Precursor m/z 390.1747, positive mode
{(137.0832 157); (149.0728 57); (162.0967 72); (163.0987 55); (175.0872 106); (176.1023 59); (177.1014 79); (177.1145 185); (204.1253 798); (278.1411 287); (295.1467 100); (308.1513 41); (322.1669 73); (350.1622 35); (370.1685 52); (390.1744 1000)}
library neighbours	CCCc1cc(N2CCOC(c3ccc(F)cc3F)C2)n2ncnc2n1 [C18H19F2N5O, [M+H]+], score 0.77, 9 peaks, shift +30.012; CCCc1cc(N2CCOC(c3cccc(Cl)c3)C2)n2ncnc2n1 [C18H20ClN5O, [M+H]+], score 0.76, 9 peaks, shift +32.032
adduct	[M+H]+
formula	C19H21F2N5O2
groups	benzene ring, morpholine, pyrimidine
smiles	CCCc1cc(N2CCOC(c3cccc(OC(F)F)c3)C2)n2ncnc2n1
name	2-[3-(difluoromethoxy)phenyl]-4-{5-propyl-[1,2,4]triazolo[1,5-a]pyrimidin-7-yl}morpholine
instrument	Bruker timsTOF Pro 2
collision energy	40 eV
ccs	187.5
